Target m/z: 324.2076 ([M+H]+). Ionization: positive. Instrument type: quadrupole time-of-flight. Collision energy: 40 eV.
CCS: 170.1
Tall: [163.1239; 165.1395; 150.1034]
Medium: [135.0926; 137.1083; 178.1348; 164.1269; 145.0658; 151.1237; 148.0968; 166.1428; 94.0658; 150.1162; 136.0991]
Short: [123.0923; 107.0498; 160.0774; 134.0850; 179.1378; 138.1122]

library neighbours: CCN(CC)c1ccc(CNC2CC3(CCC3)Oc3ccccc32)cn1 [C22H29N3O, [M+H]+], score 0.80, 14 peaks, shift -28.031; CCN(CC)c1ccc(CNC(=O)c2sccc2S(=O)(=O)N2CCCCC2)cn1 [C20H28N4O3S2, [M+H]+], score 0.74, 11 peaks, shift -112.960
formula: C20H25N3O
smiles: CCN(CC)c1ccc(CNCC2=Cc3ccccc3OC2)cn1
